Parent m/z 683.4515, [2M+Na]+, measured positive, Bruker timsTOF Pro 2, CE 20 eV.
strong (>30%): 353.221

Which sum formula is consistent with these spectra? C20H30N2O2
Annotated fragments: 353.221 C20H30N2NaO2+
